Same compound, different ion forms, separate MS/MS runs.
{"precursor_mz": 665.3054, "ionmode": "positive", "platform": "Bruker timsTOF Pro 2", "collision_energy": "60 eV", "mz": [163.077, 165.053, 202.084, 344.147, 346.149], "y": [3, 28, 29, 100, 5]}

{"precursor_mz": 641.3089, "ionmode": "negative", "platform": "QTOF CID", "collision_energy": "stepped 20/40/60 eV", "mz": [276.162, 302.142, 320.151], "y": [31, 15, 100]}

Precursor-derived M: 321.1581 from 665.3054 as [2M+Na]+, 321.1581 from 641.3089 as [2M-H]-.
Formula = C17H23NO5
Fragments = from the [2M+Na]+ precursor, 344.147 C17H23NNaO5+, 202.084 C10H13NNaO2+, 165.053 C7H10NaO3+, 163.077 C10H11O2+
Smiles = O1CCCOc2ccc(CNC(=O)CC(C)(C)CC(=O)O)cc21
